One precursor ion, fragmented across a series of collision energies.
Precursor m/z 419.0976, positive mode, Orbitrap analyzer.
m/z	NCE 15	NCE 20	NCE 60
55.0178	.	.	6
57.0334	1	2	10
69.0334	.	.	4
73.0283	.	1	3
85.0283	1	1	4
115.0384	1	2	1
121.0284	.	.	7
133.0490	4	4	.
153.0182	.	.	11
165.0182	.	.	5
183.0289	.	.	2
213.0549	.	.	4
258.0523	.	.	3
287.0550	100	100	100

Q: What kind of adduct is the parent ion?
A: [M+H]+
Q: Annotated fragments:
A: 287.0550 C15H11O6+; 153.0182 C7H5O4+
Q: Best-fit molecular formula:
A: C20H18O10
Q: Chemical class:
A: Flavonoids / Flavonoid glycosides
Q: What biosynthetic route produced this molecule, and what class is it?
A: Shikimates and Phenylpropanoids > Flavonoids
Q: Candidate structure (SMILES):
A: O=c1c(OC2OC(CO)C(O)C2O)c(-c2ccc(O)cc2)oc2cc(O)cc(O)c12
Q: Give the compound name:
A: Juglanin
Q: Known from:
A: Rosa gallica, Polygonum aviculare, Phlebodium decumanum, Rosa rugosa and 23 more
